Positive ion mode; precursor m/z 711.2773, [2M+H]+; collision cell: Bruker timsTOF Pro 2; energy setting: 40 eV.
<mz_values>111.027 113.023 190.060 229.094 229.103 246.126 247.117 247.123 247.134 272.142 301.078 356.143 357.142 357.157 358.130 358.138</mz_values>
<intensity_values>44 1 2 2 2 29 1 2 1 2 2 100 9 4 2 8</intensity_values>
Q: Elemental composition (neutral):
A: C19H21N3O2S
Q: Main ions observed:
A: 356.143 C19H22N3O2S+; 111.027 C6H7S+
Q: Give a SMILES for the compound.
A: CC(C)Cn1nc(C(=O)NC(C)c2cccs2)c2ccccc2c1=O
